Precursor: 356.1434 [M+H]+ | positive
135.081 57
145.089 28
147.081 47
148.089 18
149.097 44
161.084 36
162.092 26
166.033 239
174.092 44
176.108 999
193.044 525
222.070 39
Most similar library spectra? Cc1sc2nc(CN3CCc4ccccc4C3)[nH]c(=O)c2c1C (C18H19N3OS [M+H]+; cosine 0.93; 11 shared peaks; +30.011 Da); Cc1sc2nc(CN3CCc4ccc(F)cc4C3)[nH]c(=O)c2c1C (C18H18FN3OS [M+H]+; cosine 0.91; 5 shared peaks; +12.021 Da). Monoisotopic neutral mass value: 355.1354. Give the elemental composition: C19H21N3O2S. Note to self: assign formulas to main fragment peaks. 222.070 C10H12N3OS+, 193.044 C9H9N2OS+, 176.108 C11H14NO+, 174.092 C11H12NO+, 161.084 C10H11NO+, 149.097 C10H13O+, 147.081 C10H11O+, 135.081 C9H11O+. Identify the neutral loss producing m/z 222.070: C9H10O. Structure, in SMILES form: c1(CN2CCc3ccc(OC)cc3C2)nc2sc(C)c(C)c2c(=O)[nH]1. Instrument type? Bruker timsTOF Pro 2. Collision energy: 40 eV. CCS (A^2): 189.0.
